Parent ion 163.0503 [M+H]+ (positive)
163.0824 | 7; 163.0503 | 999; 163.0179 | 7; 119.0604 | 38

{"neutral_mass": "162.0429", "formula": "C8H6N2O2", "fragments": "119.0604 C7H7N2+", "neutral_losses": "CO2 (carbon dioxide) to 119.0604", "smiles": "O=C(O)c1ccc2nc[nH]c2c1", "instrument": "Orbitrap ID-X", "collision_energy": "NCE 20"}
